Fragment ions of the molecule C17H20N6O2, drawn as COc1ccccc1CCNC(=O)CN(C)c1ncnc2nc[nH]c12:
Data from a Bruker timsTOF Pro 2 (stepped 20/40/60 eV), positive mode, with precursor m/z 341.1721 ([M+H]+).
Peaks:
94.0405:0.02 | 108.0560:0.03 | 118.0408:0.02 | 119.0353:0.03 | 121.0512:0.07 | 134.0589:0.03 | 135.0672:0.14 | 148.0622:0.02 | 162.0784:0.90 | 190.0731:1.00 | 341.1725:0.48
